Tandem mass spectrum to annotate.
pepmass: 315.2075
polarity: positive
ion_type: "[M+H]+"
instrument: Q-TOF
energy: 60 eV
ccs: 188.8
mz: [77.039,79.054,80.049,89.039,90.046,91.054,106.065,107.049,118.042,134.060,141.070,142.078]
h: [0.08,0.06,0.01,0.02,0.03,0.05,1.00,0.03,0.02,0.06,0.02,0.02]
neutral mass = 314.1994
precursor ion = C19H27N2O2+
fragments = 106.065 C7H8N+; 79.054 C6H7+; 77.039 C6H5+
diagnostic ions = 91.054 = benzyl/tropylium; 77.039 = phenyl
formula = C19H26N2O2
rdbe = 8
groups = amide, alcohol, tertiary amine, benzene ring, piperidine
name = N-(cyclopent-3-en-1-yl)-4-{[4-(hydroxymethyl)piperidin-1-yl]methyl}benzamide
smiles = C1CN(Cc2ccc(C(=O)NC3CC=CC3)cc2)CCC1CO
